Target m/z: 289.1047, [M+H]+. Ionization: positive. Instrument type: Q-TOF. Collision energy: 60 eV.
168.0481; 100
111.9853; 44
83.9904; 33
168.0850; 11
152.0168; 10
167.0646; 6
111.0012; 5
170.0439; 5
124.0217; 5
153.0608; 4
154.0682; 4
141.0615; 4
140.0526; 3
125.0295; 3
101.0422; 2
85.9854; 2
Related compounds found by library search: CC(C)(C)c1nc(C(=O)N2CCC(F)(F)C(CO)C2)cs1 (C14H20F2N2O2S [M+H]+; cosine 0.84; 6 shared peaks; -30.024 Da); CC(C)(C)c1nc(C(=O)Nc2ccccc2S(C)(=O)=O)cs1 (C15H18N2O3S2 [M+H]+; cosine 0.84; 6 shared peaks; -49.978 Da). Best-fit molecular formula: C12H20N2O2S2. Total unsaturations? 4. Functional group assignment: amide; thiazole. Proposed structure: CC(CNC(=O)c1csc(C(C)(C)C)n1)S(C)=O. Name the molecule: 2-tert-butyl-N-(2-methanesulfinylpropyl)-1,3-thiazole-4-carboxamide.
